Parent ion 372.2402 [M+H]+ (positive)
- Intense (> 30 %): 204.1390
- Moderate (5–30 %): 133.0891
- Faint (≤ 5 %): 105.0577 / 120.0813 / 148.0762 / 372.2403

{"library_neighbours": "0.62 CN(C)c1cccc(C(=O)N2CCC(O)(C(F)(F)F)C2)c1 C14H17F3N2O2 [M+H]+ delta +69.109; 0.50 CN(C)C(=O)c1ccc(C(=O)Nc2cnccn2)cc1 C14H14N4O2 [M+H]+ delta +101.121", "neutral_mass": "371.2321", "formula": "C20H29N5O2", "fragments": "204.1390 C13H18NO+, 148.0762 C9H10NO+, 133.0891 C9H11N+", "name": "N-butyl-N-ethyl-4-[2-(3-methyl-1H-1,2,4-triazol-5-yl)morpholine-4-carbonyl]aniline", "smiles": "CCCCN(CC)c1ccc(C(=O)N2CCOC(c3nc(C)n[nH]3)C2)cc1", "instrument": "Bruker timsTOF Pro 2", "collision_energy": "20/40/60 eV combined", "ccs": "200.0"}
